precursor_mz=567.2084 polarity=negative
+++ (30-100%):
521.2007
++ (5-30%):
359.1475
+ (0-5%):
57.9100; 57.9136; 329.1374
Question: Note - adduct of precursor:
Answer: [M+HCOO]-
Question: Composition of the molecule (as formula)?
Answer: C26H34O11
Question: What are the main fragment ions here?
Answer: 521.2007 C26H33O11-
Question: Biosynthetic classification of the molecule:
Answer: Shikimates and Phenylpropanoids; Lignans; Arylnaphthalene and aryltetralin lignans
Question: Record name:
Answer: Isolariciresinol 9'-O-glucoside
Question: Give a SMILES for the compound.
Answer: COc1cc(C2c3cc(O)c(OC)cc3CC(CO)C2COC2OC(CO)C(O)C(O)C2O)ccc1O
Question: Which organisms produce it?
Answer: Sedum sarmentosum, Eucalyptus globulus, among others
Question: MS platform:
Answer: Orbitrap ID-X
Question: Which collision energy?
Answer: 15% (normalized)
